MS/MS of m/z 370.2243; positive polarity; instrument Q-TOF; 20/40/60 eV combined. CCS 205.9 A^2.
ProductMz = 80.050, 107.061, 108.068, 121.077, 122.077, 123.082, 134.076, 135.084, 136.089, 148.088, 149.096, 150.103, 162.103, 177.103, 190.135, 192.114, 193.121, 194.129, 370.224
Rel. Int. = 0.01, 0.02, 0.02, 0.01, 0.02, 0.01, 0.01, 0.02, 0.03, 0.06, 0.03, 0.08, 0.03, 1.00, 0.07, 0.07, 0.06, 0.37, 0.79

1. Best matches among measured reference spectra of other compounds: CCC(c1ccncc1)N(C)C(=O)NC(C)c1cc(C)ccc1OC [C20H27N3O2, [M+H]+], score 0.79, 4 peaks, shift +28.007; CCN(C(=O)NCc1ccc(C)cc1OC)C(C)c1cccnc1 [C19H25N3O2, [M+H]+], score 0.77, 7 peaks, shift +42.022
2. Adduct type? [M+H]+
3. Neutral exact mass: 369.2165
4. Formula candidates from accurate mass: C11H29FN9O2P (+1.2 ppm), C20H27N5O2 (+1.5 ppm), C17H31ClF3N3 (+3.2 ppm), C18H26F3N5 (+8.1 ppm); 34 CHNOPSFCl formulas within 10 ppm
5. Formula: C20H27N5O2
6. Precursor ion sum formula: C20H28N5O2+
7. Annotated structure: CN(C(=O)c1cc(C2CCCCC2)n[nH]1)c1ccc(N2CCOCC2)nc1
8. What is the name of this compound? 3-cyclohexyl-N-methyl-N-[6-(morpholin-4-yl)pyridin-3-yl]-1H-pyrazole-5-carboxamide
